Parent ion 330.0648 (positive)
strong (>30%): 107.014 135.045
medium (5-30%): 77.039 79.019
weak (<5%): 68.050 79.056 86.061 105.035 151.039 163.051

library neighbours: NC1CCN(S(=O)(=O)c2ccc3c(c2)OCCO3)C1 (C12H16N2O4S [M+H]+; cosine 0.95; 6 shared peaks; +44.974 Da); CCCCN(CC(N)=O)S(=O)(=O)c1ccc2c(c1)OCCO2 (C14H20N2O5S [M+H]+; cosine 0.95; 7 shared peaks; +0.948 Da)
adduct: [M+H]+
formula: C13H15NO7S
precursor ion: C13H16NO7S+
name: 1-(2,3-dihydro-1,4-benzodioxine-6-sulfonyl)-4-hydroxypyrrolidine-2-carboxylic acid
smiles: O=C(O)C1CC(O)CN1S(=O)(=O)c1ccc2c(c1)OCCO2
instrument: Bruker timsTOF Pro 2
collision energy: 60 eV
ccs: 167.1
